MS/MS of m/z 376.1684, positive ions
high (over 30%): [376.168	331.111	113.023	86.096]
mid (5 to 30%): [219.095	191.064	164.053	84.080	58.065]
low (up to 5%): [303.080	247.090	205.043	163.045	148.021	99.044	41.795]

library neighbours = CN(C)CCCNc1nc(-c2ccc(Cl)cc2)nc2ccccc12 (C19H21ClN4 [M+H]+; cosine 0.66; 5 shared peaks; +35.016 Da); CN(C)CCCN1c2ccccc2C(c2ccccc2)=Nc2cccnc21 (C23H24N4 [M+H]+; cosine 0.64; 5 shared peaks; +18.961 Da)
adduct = [M+H]+
neutral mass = 375.1617
candidate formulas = C11H21N9O6 (-0.9 ppm), C19H25N3O3S (-1.4 ppm), C14H28F2NO6P (-3.0 ppm); 42 CHNOPSFCl formulas within 5 ppm
formula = C19H25N3O3S
fragments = 331.111 C17H19N2O3S+, 219.095 C12H15N2S+, 191.064 C10H11N2S+, 164.053 C9H10NS+, 113.023 C5H5O3+, 86.096 C5H12N+, 84.080 C5H10N+, 58.065 C3H8N+
smiles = Cc1cc(C)c2nc(N(CCCN(C)C)C(=O)C3=COCCO3)sc2c1
instrument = Orbitrap ID-X, MSn scans merged into one pseudo-MS2
collision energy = NCE 20/30/40/60 merged
